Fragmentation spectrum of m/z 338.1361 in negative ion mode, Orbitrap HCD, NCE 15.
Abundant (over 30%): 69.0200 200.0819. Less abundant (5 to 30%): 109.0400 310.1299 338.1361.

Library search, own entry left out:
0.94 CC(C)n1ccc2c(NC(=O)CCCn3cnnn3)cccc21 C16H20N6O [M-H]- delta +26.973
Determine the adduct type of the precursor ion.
[M-H]-
Molecular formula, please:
C16H17N7O2
Major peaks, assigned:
109.0400 C5H5N2O-, 69.0200 CHN4-
Give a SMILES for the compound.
Cn1ccnc1C(=O)c1cccc(NC(=O)CCCn2cnnn2)c1
